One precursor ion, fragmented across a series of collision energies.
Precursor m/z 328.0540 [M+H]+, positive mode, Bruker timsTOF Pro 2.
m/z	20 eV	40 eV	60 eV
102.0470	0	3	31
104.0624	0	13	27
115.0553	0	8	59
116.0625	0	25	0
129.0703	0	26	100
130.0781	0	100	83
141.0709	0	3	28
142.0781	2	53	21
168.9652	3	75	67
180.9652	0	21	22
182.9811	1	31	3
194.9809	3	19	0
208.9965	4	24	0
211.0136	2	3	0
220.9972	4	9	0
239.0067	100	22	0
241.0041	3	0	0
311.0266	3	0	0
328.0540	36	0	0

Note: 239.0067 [C11H12BrO+] is the top peak at low CE, replaced by 129.0703 [C10H9+] once the energy is high.
- Exercise: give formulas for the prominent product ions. 239.0067 C11H12BrO+; 208.9965 C10H10Br+; 194.9809 C9H8Br+; 182.9811 C8H8Br+; 180.9652 C8H6Br+; 168.9652 C7H6Br+; 142.0781 C11H10+; 141.0709 C11H9+
- Formula: C14H18BrNO3
- Compound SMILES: O=C(NCCO)C1(c2cccc(Br)c2)CCOCC1
